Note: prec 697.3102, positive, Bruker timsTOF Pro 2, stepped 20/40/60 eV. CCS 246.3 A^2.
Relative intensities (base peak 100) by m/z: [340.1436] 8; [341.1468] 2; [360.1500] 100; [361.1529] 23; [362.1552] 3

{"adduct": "[2M+Na]+", "formula": "C17H21F2N3O2"}
